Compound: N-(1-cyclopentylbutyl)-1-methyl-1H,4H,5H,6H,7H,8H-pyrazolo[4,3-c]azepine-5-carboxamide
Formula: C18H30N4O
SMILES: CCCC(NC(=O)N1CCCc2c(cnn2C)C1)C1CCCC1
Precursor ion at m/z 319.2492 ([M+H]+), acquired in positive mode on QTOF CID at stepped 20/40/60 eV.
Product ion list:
(95.0614,89) C5H7N2+
(109.0771,732) C6H9N2+
(123.0926,107) C7H11N2+
(135.0930,30) C8H11N2+
(152.1193,913) C8H14N3+
(178.0986,75) C9H12N3O+
(195.1248,71) C9H15N4O+
(319.2515,999) C18H31N4O+
